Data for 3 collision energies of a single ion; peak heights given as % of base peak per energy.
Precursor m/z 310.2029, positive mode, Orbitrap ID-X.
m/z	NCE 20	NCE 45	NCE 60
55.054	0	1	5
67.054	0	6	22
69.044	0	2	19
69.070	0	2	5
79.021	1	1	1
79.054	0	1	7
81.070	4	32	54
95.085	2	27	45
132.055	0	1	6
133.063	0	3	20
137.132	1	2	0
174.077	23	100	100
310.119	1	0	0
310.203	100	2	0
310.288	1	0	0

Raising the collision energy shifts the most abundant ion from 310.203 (C18H24N5+) to 174.077 (C8H8N5+).
Which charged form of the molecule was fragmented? [M+H]+
Fragment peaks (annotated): 174.077 C8H8N5+, 133.063 C7H7N3+, 95.085 C7H11+, 81.070 C6H9+, 67.054 C5H7+
Formula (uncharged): C18H23N5
Structure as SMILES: c1cnc(-c2ccnc(NC3CCC4CCCCC4C3)n2)cn1
